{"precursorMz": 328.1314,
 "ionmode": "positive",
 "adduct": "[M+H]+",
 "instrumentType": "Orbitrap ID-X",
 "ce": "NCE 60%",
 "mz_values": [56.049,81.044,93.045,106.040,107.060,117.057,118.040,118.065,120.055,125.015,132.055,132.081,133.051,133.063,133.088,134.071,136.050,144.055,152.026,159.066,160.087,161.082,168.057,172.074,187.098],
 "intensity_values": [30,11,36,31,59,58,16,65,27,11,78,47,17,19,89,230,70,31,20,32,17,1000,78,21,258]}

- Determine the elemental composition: C17H18ClN5
- Report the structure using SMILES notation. Cc1ccc(Cl)cc1N1CCN(c2nccn3nccc23)CC1
